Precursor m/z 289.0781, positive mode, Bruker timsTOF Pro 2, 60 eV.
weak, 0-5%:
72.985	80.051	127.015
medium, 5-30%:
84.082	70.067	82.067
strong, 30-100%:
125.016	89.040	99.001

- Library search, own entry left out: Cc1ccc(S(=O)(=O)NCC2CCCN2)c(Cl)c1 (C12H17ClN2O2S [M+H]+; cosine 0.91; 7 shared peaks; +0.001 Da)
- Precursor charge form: [M+H]+
- MolecularFormula: C12H17ClN2O2S
- SMILES: Cc1cc(Cl)ccc1S(=O)(=O)NCC1CCCN1
- Identify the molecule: 4-chloro-2-methyl-N-[(pyrrolidin-2-yl)methyl]benzene-1-sulfonamide
